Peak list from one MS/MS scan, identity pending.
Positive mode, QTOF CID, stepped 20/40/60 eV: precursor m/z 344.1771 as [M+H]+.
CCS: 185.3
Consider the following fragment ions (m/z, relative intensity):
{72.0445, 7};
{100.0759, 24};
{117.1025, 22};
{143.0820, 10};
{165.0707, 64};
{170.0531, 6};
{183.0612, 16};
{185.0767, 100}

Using [M+H]+, the arithmetic 344.1771 - 1.0073 gives 343.1698 Da for M.
Against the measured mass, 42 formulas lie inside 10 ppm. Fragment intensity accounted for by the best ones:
C10H24F2N7O2P +0.3 ppm, 98%
C19H22FN3O2 +0.6 ppm, 100%
C12H30N3O4PS +1.0 ppm, 74%
C12H19F2N9O +5.1 ppm, 96%
C15H18FN9 +8.5 ppm, 74%
In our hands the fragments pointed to C19H22FN3O2: +0.6 ppm, RDBE 10.
With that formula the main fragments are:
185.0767 C13H10F+, loss of C6H13N3O2
183.0612 C13H8F+, loss of C6H15N3O2
143.0820 C6H11N2O2+, loss of C13H12FN
117.1025 C5H13N2O+, loss of C14H10FNO
100.0759 C5H10NO+, loss of C14H13FN2O
Likely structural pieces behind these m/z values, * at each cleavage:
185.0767 *C(c1ccccc1)c1cccc(F)c1
183.0612 *C(c1ccccc1)c1cccc(F)c1
143.0820 *C(=O)NCCC(=O)N(C)C
117.1025 *NCCC(=O)N(C)C
The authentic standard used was 3-({[(3-fluorophenyl)(phenyl)methyl]carbamoyl}amino)-N,N-dimethylpropanamide, C19H22FN3O2, SMILES c1ccccc1C(NC(=O)NCCC(=O)N(C)C)c1cccc(F)c1.
